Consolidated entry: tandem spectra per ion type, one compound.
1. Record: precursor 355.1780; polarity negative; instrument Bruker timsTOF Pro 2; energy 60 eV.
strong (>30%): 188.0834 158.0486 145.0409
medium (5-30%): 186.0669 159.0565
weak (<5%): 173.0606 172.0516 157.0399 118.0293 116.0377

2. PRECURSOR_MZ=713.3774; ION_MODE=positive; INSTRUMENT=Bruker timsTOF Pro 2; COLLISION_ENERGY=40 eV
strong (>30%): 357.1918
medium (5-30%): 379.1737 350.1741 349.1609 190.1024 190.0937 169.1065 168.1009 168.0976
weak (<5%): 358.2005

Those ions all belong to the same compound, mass 356.1853 from 355.1780 as [M-H]-, 356.1851 from 713.3774 as [2M+H]+.
- Give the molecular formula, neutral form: C19H24N4O3
- Key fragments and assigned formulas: from the [M-H]- precursor, 188.0834 C10H10N3O-; 186.0669 C10H8N3O-; 159.0565 C9H7N2O-; 158.0486 C9H6N2O-; 145.0409 C8H5N2O-
- SMILES: CCC(=O)N1CCCC(C(=O)N(C)Cc2nc3ccccc3c(=O)[nH]2)C1
- Exam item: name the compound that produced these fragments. N-methyl-N-[(4-oxo-3,4-dihydroquinazolin-2-yl)methyl]-1-propanoylpiperidine-3-carboxamide
